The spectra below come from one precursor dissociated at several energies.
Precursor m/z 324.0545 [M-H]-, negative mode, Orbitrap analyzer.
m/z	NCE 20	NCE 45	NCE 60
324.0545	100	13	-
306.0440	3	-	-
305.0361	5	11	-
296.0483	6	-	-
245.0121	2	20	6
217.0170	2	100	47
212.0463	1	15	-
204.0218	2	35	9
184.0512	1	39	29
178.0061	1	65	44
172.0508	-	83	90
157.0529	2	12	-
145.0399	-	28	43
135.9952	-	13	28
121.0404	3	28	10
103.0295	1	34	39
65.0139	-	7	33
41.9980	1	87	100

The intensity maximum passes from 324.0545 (C17H11ClN3O2-) at low energy to 41.9980 (CNO-) at high energy.
1. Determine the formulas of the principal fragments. 245.0121 C12H6ClN2O2-, 217.0170 C11H6ClN2O-, 212.0463 C11H6N3O2-, 204.0218 C11H7ClNO-, 184.0512 C10H6N3O-, 121.0404 C6H5N2O-, 103.0295 C6H3N2-, 41.9980 CNO-
2. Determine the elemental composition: C17H12ClN3O2
3. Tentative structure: O=C(NN=Cc1ccc(-c2ccc(Cl)cc2)o1)c1cccnc1
